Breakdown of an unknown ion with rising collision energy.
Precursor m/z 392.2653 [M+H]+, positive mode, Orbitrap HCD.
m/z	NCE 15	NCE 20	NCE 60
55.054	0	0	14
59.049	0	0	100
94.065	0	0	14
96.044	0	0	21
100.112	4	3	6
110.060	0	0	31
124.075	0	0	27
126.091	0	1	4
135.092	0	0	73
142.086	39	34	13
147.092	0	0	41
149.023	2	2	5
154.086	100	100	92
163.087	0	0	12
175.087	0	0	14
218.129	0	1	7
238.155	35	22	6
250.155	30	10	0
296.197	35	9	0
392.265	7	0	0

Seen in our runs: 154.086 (C8H12NO2+) tops the low-energy scan, 59.049 (C3H7O+) tops the high-energy scan.
fragments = 296.197 C15H26N3O3+, 250.155 C13H20N3O2+, 238.155 C12H20N3O2+, 175.087 C10H11N2O+, 163.087 C9H11N2O+, 154.086 C8H12NO2+, 147.092 C9H11N2+, 142.086 C7H12NO2+
formula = C20H33N5O3
smiles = CCC1(C)CN(C(=O)NCC2CC(=O)N(CCOC)C2c2cnn(C)c2C)C1
